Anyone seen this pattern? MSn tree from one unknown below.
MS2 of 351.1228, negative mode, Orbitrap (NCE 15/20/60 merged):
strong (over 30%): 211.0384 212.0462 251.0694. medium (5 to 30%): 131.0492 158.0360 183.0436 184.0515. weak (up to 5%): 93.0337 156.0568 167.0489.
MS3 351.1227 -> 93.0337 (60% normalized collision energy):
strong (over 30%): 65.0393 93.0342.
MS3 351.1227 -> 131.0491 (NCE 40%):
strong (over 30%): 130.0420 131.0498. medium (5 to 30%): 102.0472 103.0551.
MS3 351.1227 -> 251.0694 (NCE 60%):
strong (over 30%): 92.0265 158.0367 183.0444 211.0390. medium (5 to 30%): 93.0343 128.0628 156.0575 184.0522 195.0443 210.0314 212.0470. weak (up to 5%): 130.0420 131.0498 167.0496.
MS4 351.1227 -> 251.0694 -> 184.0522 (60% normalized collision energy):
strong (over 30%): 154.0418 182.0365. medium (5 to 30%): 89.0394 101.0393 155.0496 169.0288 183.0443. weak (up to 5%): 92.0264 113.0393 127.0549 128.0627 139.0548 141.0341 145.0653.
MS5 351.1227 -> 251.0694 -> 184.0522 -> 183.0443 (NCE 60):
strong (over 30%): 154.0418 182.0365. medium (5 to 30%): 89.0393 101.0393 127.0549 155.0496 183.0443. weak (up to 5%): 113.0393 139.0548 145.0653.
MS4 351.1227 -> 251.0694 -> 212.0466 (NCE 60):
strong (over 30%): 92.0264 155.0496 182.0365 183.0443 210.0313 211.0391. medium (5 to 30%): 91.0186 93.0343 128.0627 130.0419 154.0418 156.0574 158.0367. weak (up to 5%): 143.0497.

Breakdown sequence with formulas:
C21H19O5- -(C15H14O4)-> C6H5O-
C21H19O5- -(C5H8O2)-> C16H11O3- -(C4H3O)-> C12H8O2- -(H)-> C12H7O2-
C21H19O5- -(C5H8O2)-> C16H11O3- -(C3H3)-> C13H8O3-
Question: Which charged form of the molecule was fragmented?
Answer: [M-H]-
Question: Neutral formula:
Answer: C21H20O5
Question: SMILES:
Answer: c1cc(C(=O)c2ccc(OCCCCC(=O)O)cc2)ccc1OCC#C
